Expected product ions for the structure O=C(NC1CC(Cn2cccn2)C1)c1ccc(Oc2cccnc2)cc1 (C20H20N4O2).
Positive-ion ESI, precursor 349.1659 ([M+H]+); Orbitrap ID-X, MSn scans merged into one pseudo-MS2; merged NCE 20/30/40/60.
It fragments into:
big peaks: 198.0550. mid-size peaks: 51.0229,78.0338,115.0542,141.0573,142.0652,281.1287,349.1660.
